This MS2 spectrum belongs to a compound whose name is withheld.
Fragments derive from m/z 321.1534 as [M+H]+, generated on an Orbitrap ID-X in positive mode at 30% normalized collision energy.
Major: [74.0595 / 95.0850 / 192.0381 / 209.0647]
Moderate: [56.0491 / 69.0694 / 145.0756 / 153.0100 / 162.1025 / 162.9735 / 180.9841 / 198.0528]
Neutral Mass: 320.1460
Precursor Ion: C13H20F3N4O2+
Fragments: 209.0647 C6H8F3N4O+; 192.0381 C6H5F3N3O+; 95.0850 C7H11+
Formula: C13H19F3N4O2
Rdbe: 5
Smiles: C1CC(NC(=O)Nc2ccn(CC(F)(F)F)n2)CC(C)(C)O1
Name: 1-(2,2-dimethyloxan-4-yl)-3-[1-(2,2,2-trifluoroethyl)-1H-pyrazol-3-yl]urea
